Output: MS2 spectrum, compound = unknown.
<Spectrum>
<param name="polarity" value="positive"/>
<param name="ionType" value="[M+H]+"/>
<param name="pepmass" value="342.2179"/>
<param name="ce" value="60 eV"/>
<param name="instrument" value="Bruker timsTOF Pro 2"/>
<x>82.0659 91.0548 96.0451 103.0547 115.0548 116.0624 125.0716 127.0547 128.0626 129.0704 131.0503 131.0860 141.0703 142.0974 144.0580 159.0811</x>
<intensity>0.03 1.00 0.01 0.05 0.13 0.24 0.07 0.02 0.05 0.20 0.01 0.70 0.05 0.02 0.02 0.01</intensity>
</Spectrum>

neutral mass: 341.2103
precursor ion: C20H28N3O2+
fragments: 131.0860 C10H11+, 129.0704 C10H9+, 116.0624 C9H8+, 115.0548 C9H7+, 91.0548 C7H7+
formula: C20H27N3O2
rdbe: 9
groups: amide, urea, benzene ring, piperidine
smiles: CC(C)N1C(=O)NC2CN(C(=O)c3ccccc3C3(C)CC3)CCC21
